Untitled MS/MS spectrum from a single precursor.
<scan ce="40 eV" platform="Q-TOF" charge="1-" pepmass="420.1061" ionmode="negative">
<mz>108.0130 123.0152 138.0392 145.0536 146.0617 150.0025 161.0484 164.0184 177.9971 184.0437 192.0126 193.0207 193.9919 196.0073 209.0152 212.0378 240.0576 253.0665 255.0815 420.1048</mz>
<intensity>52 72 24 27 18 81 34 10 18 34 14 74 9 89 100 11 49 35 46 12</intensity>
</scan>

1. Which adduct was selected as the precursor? [M-H]-
2. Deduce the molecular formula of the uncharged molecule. C19H23N3O4S2
3. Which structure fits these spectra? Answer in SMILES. c1ccc(SC)c(NC(=O)CN(C)C(=O)c2cccc(S(=O)(=O)N(C)C)c2)c1
